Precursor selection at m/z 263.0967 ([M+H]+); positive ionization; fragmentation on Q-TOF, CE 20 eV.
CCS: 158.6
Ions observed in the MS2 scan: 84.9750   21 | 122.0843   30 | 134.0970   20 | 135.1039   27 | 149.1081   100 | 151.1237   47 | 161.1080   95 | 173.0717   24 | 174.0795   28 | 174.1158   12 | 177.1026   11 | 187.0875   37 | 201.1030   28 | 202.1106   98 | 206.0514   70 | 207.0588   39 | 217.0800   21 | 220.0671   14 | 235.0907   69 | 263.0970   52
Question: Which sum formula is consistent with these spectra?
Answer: C12H14N4OS
Question: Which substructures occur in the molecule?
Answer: amide; aniline nitrogen; benzene ring
Question: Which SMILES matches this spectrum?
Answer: C(C)Nc1cc(C)ccc1NC(=O)c1csnn1
